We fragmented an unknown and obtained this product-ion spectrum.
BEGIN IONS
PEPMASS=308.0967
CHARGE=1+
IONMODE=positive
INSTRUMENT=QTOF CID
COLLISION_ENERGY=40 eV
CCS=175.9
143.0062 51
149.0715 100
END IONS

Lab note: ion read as [M+H]+, so M = 308.0967 - 1.0073 = 307.0894 Da.
47 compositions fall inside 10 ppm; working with C15H15ClFN3O (+2.1 ppm; RDBE 9).
Assign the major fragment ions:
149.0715 C8H9N2O+, loss of C7H7ClFN
143.0062 C7H5ClF+, loss of C8H11N3O
Give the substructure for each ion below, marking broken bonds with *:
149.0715 *C(=O)c1cc(C2CC2)n(C)n1
143.0062 *Cc1ccc(F)c(Cl)c1
Best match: c1cc(F)c(Cl)cc1CNC(=O)c1cc(C2CC2)n(C)n1 [C15H15ClFN3O]
